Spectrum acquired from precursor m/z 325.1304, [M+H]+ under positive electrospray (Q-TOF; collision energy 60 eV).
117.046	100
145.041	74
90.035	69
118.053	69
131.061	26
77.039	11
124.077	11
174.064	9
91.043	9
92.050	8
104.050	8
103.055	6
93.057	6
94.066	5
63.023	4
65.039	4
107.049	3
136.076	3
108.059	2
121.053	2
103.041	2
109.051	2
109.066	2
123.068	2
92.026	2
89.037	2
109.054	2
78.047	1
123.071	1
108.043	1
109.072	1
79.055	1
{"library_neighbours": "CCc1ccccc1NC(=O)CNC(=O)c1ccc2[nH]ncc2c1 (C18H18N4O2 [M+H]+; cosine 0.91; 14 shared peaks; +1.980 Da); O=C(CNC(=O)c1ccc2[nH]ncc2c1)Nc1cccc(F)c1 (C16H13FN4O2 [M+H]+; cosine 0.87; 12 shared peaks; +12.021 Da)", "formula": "C17H16N4O3", "fragments": "145.041 C8H5N2O+; 131.061 C8H7N2+; 118.053 C7H6N2+; 117.046 C7H5N2+; 90.035 C6H4N+", "diagnostic_ions": "77.039 = phenyl", "smiles": "COc1cccc(NC(=O)CNC(=O)c2ccc3[nH]ncc3c2)c1"}
